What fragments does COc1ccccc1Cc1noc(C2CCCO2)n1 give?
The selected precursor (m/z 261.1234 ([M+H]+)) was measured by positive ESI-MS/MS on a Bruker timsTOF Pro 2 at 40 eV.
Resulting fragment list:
71.0497 3
91.0549 100
93.0703 6
119.0616 4
120.0688 7
121.0660 18
132.0691 9
136.0764 7
148.0642 25
163.0877 13
CCS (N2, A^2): 154.9
